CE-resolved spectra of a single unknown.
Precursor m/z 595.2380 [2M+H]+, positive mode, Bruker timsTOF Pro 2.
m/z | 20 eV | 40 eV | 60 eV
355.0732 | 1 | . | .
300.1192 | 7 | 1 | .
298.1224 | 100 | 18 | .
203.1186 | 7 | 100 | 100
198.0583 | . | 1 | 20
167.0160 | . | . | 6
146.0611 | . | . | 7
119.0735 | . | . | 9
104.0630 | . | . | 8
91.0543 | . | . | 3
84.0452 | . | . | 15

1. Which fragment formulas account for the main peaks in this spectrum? 203.1186 C12H15N2O+, 198.0583 C9H12NO2S+, 84.0452 C4H6NO+
2. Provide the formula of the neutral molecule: C13H19N3O3S
3. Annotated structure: CNS(=O)(=O)Cc1ccc(CNC(=O)N2CCC2)cc1
